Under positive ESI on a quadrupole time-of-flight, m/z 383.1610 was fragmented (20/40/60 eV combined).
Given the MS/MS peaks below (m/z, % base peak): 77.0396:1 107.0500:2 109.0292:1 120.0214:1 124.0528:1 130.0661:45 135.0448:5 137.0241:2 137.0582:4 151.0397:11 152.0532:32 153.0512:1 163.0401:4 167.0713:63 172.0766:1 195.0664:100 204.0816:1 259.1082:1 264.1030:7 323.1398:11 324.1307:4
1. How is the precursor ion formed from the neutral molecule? [M+H]+
2. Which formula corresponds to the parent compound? C21H22N2O5
3. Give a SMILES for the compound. O=C(OC)C(NC(=O)CCc1c[nH]c2ccccc12)c1ccc(OC)c(O)c1
